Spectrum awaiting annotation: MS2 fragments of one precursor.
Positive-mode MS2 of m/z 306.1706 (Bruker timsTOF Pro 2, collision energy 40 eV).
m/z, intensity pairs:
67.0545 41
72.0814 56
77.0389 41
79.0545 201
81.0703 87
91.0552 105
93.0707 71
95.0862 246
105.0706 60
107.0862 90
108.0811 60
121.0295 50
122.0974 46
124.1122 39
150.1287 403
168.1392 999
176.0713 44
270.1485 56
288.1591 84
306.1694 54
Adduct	[M+H]+
Neutral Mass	305.1627
Formula	C17H23NO4
Rdbe	7
Groups	carboxylic acid, alcohol, tertiary amine, benzene ring, pyrrolidine
Smiles	O=C(O)c1ccccc1OCCN1CC2CCC(O)CC2C1
